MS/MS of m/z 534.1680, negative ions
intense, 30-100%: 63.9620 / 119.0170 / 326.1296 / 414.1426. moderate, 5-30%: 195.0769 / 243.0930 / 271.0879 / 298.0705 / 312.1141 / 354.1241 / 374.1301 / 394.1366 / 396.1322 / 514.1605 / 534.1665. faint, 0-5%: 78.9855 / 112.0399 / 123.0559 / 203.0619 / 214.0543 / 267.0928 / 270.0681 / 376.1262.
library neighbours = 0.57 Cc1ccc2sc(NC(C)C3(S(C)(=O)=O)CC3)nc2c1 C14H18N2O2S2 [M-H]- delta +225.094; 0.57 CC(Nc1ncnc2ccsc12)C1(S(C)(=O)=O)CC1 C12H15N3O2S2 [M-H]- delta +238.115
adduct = [M-H]-
formula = C23H29F4N3O5S
precursor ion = C23H28F4N3O5S-
fragments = 514.1605 C23H27F3N3O5S-; 119.0170 C4H7O2S-; 112.0399 C5H6NO2-; 78.9855 CH3O2S-; 63.9620 O2S-
smiles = CCC(NC(=O)C(CS(=O)(=O)CC1CC1)NC(c1ccc(F)cc1)C(F)(F)F)C(=O)C(=O)NC1CC1
instrument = Orbitrap ID-X
collision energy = NCE 15/20/60 merged
